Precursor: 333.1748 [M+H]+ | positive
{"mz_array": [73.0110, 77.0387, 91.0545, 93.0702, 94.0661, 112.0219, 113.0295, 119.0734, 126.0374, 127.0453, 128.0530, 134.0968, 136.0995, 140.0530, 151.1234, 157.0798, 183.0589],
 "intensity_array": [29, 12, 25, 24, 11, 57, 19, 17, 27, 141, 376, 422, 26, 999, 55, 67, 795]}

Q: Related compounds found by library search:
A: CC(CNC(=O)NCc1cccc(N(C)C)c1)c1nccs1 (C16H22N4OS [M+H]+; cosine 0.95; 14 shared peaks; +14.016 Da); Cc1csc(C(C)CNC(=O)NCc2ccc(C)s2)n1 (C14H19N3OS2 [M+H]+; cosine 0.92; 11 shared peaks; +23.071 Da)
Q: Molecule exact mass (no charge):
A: 332.1671
Q: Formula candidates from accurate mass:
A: C9H26ClFN8S (+0.5 ppm), C17H24N4OS (+1.3 ppm), C15H29N2O2PS (-3.6 ppm), C17H21FN4O2 (+8.0 ppm), C14H25ClF4N2 (+9.9 ppm); 37 CHNOPSFCl formulas within 10 ppm
Q: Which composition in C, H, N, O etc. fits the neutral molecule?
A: C17H24N4OS
Q: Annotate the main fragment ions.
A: 183.0589 C8H11N2OS+; 157.0798 C7H13N2S+; 151.1234 C9H15N2+; 140.0530 C7H10NS+; 134.0968 C9H12N+; 128.0530 C6H10NS+; 127.0453 C6H9NS+; 112.0219 C5H6NS+
Q: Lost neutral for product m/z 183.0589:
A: C9H14N2
Q: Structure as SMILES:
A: Cc1csc(C(C)CNC(=O)NCc2cccc(N(C)C)c2)n1
Q: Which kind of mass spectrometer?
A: Bruker timsTOF Pro 2
Q: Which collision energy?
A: 40 eV
Q: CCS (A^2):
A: 179.5
